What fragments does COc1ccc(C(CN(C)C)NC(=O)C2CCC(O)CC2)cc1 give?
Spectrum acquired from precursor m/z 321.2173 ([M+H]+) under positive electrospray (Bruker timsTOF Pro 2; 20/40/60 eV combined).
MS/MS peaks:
77.039:34[C6H5+] 79.055:68[C6H7+] 81.071:207[C6H9+] 91.055:46[C7H7+] 105.070:49[C8H9+] 118.066:40[C8H8N+] 120.081:42[C8H10N+] 121.065:112[C8H9O+] 133.063:35[C9H9O+] 134.097:28[C9H12N+] 135.079:95[C9H11O+] 146.097:73[C10H12N+] 147.105:87[C10H13N+] 148.076:217[C9H10NO+] 150.092:277[C9H12NO+] 162.092:36[C10H12NO+] 163.100:278[C10H13NO+] 178.123:999[C11H16NO+] 276.160:444[C16H22NO3+] 321.218:401[C18H29N2O3+]
Ion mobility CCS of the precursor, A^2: 187.2
